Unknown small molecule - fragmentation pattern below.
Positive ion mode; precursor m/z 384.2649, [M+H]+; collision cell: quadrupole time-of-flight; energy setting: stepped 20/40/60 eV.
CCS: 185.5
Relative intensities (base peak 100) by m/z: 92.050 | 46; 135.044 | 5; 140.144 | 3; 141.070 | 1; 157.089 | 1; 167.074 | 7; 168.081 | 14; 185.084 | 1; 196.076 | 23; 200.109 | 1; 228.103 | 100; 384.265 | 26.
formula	C23H33N3O2
smiles	COc1cc(CNC2CC(C)(C)NC(C)(C)C2)ccc1OCc1ccncc1
